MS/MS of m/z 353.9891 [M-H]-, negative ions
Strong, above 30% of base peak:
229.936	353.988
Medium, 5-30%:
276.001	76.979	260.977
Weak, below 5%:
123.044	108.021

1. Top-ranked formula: C14H15BrNO3P
2. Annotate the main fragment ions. 229.936 C7H6BrNOP-, 123.044 C7H7O2-, 76.979 CH2O2P-
3. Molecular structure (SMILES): COc1ccc(OP(C)(=O)Nc2cccc(Br)c2)cc1
4. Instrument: Orbitrap ID-X
5. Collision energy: 20% (normalized)
